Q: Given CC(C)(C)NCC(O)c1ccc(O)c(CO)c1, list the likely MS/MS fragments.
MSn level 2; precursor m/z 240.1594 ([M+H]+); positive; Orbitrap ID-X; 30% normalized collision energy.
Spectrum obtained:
	166.0865,9%
	148.0756,100%
	121.0648,2%
	57.0698,6%
